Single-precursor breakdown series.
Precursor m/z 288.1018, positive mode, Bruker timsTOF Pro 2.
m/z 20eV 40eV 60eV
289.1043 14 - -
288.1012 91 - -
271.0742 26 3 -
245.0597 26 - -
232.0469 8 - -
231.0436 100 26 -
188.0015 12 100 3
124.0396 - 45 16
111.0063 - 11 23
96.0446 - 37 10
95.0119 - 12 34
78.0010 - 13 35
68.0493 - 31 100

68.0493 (C4H6N+) becomes the base peak at high energy, while 231.0436 (C8H11N2O4S+) holds that role at low energy.
Give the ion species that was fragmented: [M+H]+
Give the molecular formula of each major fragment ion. 271.0742 C11H15N2O4S+; 245.0597 C9H13N2O4S+; 231.0436 C8H11N2O4S+; 188.0015 C6H6NO4S+; 124.0396 C6H6NO2+; 96.0446 C5H6NO+; 95.0119 C5H3O2+; 78.0010 CH4NOS+
So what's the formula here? C11H17N3O4S
Assigned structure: CNS(=O)(=O)c1ccc(C(=O)N2CCNC(C)C2)o1
What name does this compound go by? N-methyl-5-(3-methylpiperazine-1-carbonyl)furan-2-sulfonamide
